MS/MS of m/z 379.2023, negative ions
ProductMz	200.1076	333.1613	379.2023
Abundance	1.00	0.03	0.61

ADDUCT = [M-H]-
NEUTRAL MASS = 380.2100
CANDIDATE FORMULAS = C23H28N2O3 (-1.1 ppm), C23H28F4 (-8.3 ppm), C12H28N8O6 (-9.5 ppm); 53 CHNOPSFCl formulas within 10 ppm
FORMULA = C23H28N2O3
SMILES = CCOC(=O)C1CCN(C(C(=O)Nc2ccc(C)cc2)c2ccccc2)CC1
INSTRUMENT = Bruker timsTOF Pro 2
COLLISION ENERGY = 20 eV
CCS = 207.2
